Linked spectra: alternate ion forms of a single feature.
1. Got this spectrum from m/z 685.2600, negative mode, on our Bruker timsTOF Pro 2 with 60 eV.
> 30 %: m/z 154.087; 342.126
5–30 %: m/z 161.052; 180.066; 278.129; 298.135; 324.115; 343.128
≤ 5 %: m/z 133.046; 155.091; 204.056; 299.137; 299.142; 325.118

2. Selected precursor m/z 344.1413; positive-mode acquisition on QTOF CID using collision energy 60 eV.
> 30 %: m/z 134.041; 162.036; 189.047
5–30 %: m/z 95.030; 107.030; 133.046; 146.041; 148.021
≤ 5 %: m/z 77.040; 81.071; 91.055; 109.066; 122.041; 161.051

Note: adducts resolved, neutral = 343.1336 from 685.2600 as [2M-H]-, 343.1340 from 344.1413 as [M+H]+.
Formula	C18H18FN3O3
Fragments	from the [M+H]+ precursor, 189.047 C10H6FN2O+; 146.041 C9H5FN+; 95.030 C6H4F+
Smiles	O=C(O)C1CC12CCN(C(=O)c1c[nH]nc1-c1ccc(F)cc1)CC2
